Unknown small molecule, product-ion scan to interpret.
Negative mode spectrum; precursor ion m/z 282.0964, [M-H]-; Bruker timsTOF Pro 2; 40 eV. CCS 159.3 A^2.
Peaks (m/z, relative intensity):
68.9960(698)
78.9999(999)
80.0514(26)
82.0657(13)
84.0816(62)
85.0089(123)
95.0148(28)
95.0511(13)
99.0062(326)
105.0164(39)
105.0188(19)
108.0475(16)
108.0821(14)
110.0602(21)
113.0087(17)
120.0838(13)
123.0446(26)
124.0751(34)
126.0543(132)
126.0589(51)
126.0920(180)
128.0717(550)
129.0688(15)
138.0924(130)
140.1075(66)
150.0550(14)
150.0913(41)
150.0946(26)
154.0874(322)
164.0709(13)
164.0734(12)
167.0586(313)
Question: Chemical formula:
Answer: C11H16F3NO4
Question: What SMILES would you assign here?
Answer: CC(OCC(F)(F)F)C(=O)N1CCCCC1C(=O)O
